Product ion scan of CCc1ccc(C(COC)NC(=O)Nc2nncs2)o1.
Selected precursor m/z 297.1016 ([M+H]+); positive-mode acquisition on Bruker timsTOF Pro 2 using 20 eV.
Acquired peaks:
strong (>30%): 102.013 [C2H4N3S+] 127.992 [C3H2N3OS+] 153.091 [C9H13O2+]
medium (5-30%): 74.061 [C3H8NO+] 123.081 [C8H11O+] 138.091 [C8H12NO+] 145.018 [C3H5N4OS+] 297.102 [C12H17N4O3S+]
weak (<5%): 121.065 [C8H9O+]
CCS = 249.3
